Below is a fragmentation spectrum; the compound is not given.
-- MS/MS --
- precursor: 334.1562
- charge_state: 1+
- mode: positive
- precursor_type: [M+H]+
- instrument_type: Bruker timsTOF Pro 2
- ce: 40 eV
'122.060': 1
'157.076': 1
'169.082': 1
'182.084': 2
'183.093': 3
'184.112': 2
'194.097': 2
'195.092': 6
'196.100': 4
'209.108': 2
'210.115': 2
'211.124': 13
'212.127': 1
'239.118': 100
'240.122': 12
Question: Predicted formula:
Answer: C20H19N3O2
Question: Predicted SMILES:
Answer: O=C(Oc1cccnc1)c1nn(-c2ccccc2)c2c1CCCCC2
